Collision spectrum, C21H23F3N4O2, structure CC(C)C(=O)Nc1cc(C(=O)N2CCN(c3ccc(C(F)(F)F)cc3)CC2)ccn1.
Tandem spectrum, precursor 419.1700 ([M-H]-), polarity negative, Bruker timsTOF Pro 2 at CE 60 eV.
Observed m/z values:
93.046|100 "C5H5N2-",107.061|5 "C6H7N2-",119.025|9 "C6H3N2O-",126.036|3,135.056|10 "C7H7N2O-",146.041|26 "C9H5FN-",148.088|9 "C8H10N3-",160.038|5 "C7H5F3N-",162.067|48 "C8H8N3O-",163.087|57 "C9H11N2O-",165.039|3,166.047|79 "C9H6F2N-",174.068|2 "C9H8N3O-",175.050|2,186.017|4,186.054|94 "C9H7F3N-",232.108|5 "C12H14N3O2-",237.064|3 "C12H8F3N2-",280.070|15,350.113|2
CCS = 203.7
